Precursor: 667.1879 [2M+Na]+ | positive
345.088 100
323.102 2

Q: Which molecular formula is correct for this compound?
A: C15H18N2O4S
Q: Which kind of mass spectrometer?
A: Bruker timsTOF Pro 2
Q: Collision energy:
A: 20 eV
Q: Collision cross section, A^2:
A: 233.1
